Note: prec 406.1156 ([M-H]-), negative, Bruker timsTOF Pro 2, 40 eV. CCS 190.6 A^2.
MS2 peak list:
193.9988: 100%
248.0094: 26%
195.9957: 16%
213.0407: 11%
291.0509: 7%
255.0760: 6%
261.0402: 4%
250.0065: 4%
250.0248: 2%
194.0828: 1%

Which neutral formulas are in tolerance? C13H27Cl2N3O7 (+0.7 ppm), C17H21ClF3N3O3 (+1.3 ppm), C14H27F2NO6S2 (-4.7 ppm); 162 CHNOPSFCl formulas within 10 ppm. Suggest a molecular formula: C17H21ClF3N3O3. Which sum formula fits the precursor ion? C17H20ClF3N3O3-. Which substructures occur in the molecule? amide; tertiary amine; benzene ring; morpholine; trifluoromethyl; aryl chloride. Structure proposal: c1(C(F)(F)F)cc(NC(=O)C(C)N(C)CC(=O)N2CCOCC2)ccc1Cl. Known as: N-[4-chloro-3-(trifluoromethyl)phenyl]-2-{methyl[2-(morpholin-4-yl)-2-oxoethyl]amino}propanamide.
